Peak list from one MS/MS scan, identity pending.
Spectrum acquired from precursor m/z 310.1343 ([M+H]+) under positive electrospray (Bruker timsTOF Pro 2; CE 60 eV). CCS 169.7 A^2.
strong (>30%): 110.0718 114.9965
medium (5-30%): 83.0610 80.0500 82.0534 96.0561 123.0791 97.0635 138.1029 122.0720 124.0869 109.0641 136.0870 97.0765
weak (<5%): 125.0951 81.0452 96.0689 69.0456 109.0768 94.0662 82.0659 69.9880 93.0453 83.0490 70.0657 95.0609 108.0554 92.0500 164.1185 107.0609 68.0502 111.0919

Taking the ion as [M+H]+, the neutral mass is 310.1343 - 1.0073 = 309.1270 Da.
Formula: C13H19N5O2S, +3.5 ppm, RDBE 7 (one of 35 candidates at 10 ppm).
The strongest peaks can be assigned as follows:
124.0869 C6H10N3+, loss of C7H10N2O2S
122.0720 C6H8N3+, loss of C7H12N2O2S
114.9965 C3H3N2OS+, loss of C10H17N3O
110.0718 C5H8N3+, loss of C8H12N2O2S
97.0765 C5H9N2+, loss of C8H11N3O2S
82.0534 C4H6N2+, loss of C9H14N3O2S
80.0500 C5H6N+, loss of C8H14N4O2S
Here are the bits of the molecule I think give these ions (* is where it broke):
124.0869 *Nc1c[nH]nc1C(C)C
122.0720 *Nc1c[nH]nc1C(C)C
Conclusion: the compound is CC(C)c1n[nH]cc1NS(=O)(=O)c1ccnn1C1CCC1, formula C13H19N5O2S.
